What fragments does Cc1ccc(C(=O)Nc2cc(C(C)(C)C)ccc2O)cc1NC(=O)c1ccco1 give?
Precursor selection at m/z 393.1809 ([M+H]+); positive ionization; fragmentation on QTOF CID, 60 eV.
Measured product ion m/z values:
Peak	peak_mz	intensity	Ion
1	77.0393	27	C6H5+
2	79.0550	22
3	81.0343	20
4	95.0133	100	C5H3O2+
5	107.0497	15
6	117.0706	11	C9H9+
7	127.0549	14	C10H7+
8	128.0592	12
9	129.0702	10	C10H9+
10	143.0732	13	C10H9N+
11	144.0812	43	C10H10N+
12	145.0653	8	C10H9O+
13	154.0654	10	C11H8N+
14	172.0762	49	C11H10NO+
15	200.0709	62	C12H10NO2+
16	228.0661	24	C13H10NO3+
